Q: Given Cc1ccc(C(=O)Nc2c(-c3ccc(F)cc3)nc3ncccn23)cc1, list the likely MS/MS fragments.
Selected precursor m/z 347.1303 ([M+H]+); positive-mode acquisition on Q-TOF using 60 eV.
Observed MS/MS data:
149.051 31
119.050 443 C8H7O+
91.055 999 C7H7+
80.037 111
CCS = 184.1
